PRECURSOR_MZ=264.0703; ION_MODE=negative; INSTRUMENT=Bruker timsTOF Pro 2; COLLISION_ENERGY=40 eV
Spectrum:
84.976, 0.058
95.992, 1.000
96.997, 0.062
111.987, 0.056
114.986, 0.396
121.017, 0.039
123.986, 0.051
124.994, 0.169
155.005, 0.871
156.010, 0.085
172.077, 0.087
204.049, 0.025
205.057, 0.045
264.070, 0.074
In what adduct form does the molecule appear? [M-H]-. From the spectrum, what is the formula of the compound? C13H15NO3S. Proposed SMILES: COC(=O)c1csc(NC(=O)C2C3CCCC32)c1. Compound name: methyl 5-{bicyclo[3.1.0]hexane-6-amido}thiophene-3-carboxylate.
